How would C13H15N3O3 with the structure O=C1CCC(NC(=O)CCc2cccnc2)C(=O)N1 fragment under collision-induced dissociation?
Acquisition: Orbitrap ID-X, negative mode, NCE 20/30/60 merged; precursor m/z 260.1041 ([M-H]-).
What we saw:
pico 41.9980 intens. 9 CNO-
pico 67.0296 intens. 3 C3H3N2-
pico 82.0293 intens. 4 C4H4NO-
pico 109.0403 intens. 10 C5H5N2O-
pico 127.0509 intens. 100 C5H7N2O2-
pico 260.1042 intens. 10 C13H14N3O3-
